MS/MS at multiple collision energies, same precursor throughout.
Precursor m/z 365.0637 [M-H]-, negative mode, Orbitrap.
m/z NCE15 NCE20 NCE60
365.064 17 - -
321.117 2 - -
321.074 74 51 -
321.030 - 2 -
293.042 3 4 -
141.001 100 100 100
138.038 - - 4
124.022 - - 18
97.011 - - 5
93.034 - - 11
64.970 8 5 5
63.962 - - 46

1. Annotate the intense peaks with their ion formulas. 321.074 C15H17N2O2S2-; 141.001 C6H5O2S-; 124.022 C6H6NS-; 63.962 O2S-
2. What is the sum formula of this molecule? C16H18N2O4S2
3. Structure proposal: O=C(O)C(c1ccsc1)N1CCN(S(=O)(=O)c2ccccc2)CC1
